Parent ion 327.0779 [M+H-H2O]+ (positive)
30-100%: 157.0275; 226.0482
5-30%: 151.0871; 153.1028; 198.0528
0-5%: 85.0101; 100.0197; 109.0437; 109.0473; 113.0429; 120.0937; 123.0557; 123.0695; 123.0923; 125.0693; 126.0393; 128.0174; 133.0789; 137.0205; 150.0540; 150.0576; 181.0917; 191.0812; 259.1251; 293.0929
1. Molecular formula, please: C15H15F3N2O2S
2. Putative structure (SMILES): N(C(=O)c1cc2cc(C(F)(F)F)ccc2n1C)C1CCS(=O)C1
3. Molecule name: 1-methyl-N-(1-oxo-1lambda4-thiolan-3-yl)-5-(trifluoromethyl)-1H-indole-2-carboxamide
4. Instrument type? Bruker timsTOF Pro 2
5. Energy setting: 40 eV
6. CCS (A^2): 172.2
